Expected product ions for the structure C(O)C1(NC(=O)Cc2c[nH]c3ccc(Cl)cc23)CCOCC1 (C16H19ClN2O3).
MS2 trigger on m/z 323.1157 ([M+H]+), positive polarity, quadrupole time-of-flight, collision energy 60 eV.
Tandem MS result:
{"peak_list": [[77.039, 2], [101.039, 7], [102.047, 5], [128.050, 21], [129.057, 17], [137.016, 2], [164.027, 100]]}
